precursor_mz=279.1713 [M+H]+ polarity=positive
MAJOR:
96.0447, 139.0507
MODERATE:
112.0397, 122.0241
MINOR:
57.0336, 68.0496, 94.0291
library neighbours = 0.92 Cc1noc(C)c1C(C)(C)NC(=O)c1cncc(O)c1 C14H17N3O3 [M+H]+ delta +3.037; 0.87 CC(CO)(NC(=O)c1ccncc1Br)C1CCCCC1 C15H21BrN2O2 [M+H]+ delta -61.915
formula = C15H22N2O3
fragments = 139.0507 C6H7N2O2+; 122.0241 C6H4NO2+; 112.0397 C5H6NO2+; 96.0447 C5H6NO+; 94.0291 C5H4NO+
smiles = CC(C)Oc1cncc(C(=O)NC2(C)CCCOC2)c1
instrument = Orbitrap ID-X
collision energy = 60% (normalized)
